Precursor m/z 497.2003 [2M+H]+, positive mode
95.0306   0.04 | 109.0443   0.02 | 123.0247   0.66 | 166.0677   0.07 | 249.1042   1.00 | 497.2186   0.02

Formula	C13H13FN2O2
Groups	amide, benzene ring, aryl fluoride
Smiles	Cc1cc(CN(C)C(=O)c2cccc(F)c2)no1
Instrument	Bruker timsTOF Pro 2
Collision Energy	20/40/60 eV combined
Ccs	213.2
